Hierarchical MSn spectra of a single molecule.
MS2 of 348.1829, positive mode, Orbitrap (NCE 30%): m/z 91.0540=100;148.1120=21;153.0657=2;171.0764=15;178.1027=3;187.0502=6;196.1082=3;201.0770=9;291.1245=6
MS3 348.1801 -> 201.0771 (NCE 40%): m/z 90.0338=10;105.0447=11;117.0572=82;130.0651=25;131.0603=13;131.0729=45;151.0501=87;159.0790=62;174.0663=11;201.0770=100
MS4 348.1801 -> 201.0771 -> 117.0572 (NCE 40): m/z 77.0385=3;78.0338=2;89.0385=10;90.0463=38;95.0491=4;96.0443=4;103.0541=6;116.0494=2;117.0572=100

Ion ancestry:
C20H22N5O+ -(C10H13N)-> C10H9N4O+ -(C2H2N3O)-> C8H7N+
1. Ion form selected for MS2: [M+H]+
2. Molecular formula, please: C20H21N5O
3. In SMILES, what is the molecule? O=C(NCc1ccnc(-n2cccn2)c1)N(Cc1ccccc1)C1CC1
